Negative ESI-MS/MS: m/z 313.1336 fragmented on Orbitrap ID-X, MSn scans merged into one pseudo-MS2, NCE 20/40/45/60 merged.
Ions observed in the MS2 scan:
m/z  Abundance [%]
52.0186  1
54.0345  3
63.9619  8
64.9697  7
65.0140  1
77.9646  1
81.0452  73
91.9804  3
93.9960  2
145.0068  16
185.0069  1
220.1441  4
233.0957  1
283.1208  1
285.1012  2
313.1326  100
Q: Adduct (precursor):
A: [M-H]-
Q: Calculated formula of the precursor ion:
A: C13H21N4O3S-
Q: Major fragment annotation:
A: 145.0068 C4H5N2O2S-, 81.0452 C4H5N2-, 63.9619 O2S-
Q: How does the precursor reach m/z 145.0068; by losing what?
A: C9H16N2O
Q: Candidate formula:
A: C13H22N4O3S
Q: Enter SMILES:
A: Cn1cc(S(=O)(=O)NCC2(N3CCOCC3)CCC2)cn1
